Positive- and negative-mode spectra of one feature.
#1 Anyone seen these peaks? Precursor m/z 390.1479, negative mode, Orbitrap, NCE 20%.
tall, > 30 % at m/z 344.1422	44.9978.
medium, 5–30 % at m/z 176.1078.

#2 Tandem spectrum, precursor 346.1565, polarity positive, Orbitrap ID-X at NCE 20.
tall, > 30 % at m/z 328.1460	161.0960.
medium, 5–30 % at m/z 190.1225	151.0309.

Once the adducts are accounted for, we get 345.1497 from 390.1479 as [M+HCOO]-, 345.1492 from 346.1565 as [M+H]+.
1. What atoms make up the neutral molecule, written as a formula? C20H24ClNO2
2. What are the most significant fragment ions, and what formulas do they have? from the [M+H]+ precursor, 328.1460 C20H23ClNO+, 190.1225 C12H16NO+, 161.0960 C11H13O+, 151.0309 C9H8Cl+
3. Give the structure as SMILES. CC(C)(C)c1ccc(C(=O)NCCC(O)c2cccc(Cl)c2)cc1
